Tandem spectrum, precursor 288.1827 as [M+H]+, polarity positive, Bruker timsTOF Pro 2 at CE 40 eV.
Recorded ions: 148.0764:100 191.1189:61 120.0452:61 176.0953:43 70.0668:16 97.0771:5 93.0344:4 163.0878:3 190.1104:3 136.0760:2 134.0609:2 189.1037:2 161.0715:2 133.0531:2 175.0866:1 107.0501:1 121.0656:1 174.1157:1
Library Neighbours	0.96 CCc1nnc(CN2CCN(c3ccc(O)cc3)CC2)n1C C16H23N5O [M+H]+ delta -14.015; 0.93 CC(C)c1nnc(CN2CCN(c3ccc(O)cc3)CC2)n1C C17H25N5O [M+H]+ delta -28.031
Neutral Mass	287.1746
Formula	C15H21N5O
Rdbe	8
Smiles	Cc1nnc(CN2CCN(c3ccc(O)cc3)CC2)n1C
